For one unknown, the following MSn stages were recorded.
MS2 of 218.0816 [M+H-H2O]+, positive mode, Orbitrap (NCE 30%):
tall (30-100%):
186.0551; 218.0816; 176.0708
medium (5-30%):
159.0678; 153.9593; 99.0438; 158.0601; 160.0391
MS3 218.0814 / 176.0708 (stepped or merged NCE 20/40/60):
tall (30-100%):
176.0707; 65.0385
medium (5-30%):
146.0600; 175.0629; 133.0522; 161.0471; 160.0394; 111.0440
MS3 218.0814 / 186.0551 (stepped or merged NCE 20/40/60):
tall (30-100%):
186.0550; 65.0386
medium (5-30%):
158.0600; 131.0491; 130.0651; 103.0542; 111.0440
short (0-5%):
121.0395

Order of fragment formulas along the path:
C12H12NO3+, minus C2H2O gives C10H10NO2+
C12H12NO3+, minus CH4O gives C11H8NO2+
Question: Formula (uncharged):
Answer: C12H13NO4
Question: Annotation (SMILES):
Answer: COC(=O)CC1CC(c2ccc(O)cc2)=NO1
Question: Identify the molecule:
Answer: 3-(4-HYDROXYPHENYL)-4,5-DIHYDRO-5-ISOXAZOLE-ACETIC ACID METHYL ESTER
